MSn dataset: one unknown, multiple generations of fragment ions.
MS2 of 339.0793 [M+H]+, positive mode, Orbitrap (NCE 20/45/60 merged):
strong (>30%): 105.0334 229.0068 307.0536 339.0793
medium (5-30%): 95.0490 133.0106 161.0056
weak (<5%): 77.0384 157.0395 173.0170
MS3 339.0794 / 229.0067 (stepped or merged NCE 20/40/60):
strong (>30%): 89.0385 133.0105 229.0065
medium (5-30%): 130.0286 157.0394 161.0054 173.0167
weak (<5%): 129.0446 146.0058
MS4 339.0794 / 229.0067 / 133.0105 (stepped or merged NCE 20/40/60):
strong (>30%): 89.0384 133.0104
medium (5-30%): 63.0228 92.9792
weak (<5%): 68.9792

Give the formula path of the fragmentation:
C18H15N2O3S+, minus C7H10O gives C11H5N2O2S+
1. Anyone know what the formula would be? C18H14N2O3S
2. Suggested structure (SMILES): COC(=O)Nc1nc(-c2ccccc2)c(C(=O)c2ccccc2)s1
